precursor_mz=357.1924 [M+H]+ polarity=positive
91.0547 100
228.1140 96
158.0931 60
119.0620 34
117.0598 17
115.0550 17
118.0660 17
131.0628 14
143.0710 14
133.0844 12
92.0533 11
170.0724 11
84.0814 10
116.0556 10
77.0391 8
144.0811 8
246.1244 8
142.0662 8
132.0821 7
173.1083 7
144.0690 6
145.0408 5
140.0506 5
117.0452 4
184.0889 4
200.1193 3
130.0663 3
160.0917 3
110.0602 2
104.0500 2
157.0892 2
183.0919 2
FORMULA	C19H24N4O3
FRAGMENTS	228.1140 C13H14N3O+; 170.0724 C10H8N3+; 91.0547 C7H7+
DIAGNOSTIC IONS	91.0547 = benzyl/tropylium, 84.0814 = tetrahydropyridinium (piperidine type), 77.0391 = phenyl
SMILES	Cc1nc(C(=O)N2CCCCC2C(=O)O)nn1-c1ccccc1C(C)C
INSTRUMENT	Bruker timsTOF Pro 2
COLLISION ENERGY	60 eV
CCS	186.4
